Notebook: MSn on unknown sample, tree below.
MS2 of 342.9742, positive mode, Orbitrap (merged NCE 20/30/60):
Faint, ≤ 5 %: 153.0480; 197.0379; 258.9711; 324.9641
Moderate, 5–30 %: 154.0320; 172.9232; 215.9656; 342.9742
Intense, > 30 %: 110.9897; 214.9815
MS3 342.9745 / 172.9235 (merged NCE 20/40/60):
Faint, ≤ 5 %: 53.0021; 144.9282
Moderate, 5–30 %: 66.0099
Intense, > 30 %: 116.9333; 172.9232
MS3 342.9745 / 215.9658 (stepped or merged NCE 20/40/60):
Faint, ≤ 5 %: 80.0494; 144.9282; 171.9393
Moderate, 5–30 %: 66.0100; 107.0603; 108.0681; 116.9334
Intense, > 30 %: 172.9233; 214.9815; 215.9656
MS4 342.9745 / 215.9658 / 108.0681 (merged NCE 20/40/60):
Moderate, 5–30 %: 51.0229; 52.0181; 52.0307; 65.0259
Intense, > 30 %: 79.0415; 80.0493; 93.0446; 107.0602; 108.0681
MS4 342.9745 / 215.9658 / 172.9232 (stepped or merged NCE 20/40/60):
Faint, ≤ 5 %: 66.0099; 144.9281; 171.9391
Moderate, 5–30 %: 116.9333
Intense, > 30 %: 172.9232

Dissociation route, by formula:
C12H12BrN2O3S+, minus C7H10N2OS gives C5H2BrO2+
C12H12BrN2O3S+, minus C5H5NOS gives C7H7BrNO2+, minus C2H5N gives C5H2BrO2+
- Which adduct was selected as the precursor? [M+H]+
- Assigned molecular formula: C12H11BrN2O3S
- Give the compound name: 5-bromo-N-{2-[(2-thienylcarbonyl)amino]ethyl}-2-furamide
- In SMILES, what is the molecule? O=C(NCCNC(=O)c1cccs1)c1ccc(Br)o1
